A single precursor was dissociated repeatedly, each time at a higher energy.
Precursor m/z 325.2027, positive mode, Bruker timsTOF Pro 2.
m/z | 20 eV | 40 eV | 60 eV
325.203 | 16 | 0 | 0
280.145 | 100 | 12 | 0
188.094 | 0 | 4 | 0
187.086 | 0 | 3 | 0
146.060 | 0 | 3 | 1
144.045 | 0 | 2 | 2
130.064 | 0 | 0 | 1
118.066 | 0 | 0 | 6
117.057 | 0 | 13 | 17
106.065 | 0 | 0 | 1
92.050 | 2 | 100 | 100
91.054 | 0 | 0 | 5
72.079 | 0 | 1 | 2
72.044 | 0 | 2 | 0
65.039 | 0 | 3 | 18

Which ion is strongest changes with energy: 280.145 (C17H18N3O+) at the low end, 92.050 (C6H6N+) at the high end.
adduct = [M+H]+
formula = C19H24N4O
smiles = CN(C)CCN(Cc1cccnc1)C(=O)C1CC1c1cccnc1
